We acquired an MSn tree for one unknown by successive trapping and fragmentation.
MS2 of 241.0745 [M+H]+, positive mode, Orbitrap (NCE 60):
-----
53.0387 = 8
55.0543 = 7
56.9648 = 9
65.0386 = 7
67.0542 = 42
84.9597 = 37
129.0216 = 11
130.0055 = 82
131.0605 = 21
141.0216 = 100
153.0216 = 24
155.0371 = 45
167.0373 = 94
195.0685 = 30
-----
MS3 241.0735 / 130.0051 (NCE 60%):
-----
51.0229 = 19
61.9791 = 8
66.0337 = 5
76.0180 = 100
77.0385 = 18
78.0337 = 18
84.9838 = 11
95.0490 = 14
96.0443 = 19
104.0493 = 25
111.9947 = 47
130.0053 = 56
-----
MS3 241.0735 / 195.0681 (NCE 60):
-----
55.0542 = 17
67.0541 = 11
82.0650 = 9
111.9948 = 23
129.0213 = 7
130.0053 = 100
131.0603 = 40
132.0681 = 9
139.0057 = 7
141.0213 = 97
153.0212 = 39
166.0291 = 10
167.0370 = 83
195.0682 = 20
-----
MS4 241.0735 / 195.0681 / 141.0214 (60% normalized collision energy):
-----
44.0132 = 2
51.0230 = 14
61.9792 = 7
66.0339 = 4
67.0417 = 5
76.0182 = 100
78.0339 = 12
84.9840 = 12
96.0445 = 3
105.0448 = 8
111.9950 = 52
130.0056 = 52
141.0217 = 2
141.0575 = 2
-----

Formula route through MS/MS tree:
C11H14ClN2O2+, minus CH2O2 gives C10H12ClN2+, minus C4H6 gives C6H6ClN2+
Q: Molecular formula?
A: C11H13ClN2O2
Q: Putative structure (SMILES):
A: O=C(O)C1CCCN(c2ncccc2Cl)C1
